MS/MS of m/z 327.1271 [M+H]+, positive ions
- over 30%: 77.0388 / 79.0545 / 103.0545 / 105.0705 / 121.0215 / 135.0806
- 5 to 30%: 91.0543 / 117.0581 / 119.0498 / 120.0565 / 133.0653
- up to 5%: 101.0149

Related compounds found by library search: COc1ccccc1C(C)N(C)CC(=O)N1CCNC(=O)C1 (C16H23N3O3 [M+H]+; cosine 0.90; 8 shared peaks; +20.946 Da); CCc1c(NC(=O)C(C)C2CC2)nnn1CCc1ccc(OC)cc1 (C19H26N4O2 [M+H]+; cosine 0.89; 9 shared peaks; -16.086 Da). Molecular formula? C14H16F2N4O3. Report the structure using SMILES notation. COc1cccc(CCNC(=O)NCc2nc(C(F)F)no2)c1. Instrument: Bruker timsTOF Pro 2. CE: 60 eV. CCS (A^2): 164.1.
